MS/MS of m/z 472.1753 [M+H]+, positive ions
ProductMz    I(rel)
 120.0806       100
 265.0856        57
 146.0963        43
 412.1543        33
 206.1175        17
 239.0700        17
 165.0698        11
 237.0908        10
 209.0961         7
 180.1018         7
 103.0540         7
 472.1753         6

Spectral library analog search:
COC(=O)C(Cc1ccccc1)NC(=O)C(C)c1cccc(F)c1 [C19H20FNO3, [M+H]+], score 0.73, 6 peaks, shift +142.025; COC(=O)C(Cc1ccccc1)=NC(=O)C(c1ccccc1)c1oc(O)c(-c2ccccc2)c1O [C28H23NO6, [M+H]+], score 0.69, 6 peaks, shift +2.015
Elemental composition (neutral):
C28H25NO6
Top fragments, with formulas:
265.0856 C17H13O3+, 146.0963 C10H12N+, 120.0806 C8H10N+
Is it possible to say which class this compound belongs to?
Neoflavonoids
Output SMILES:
COC(=O)C(Cc1ccccc1)NC(=O)C(C)Oc1ccc2c(-c3ccccc3)cc(=O)oc2c1
Structure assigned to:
EiM07-19709
Instrument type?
Orbitrap ID-X
Which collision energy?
NCE 20/30/60 merged
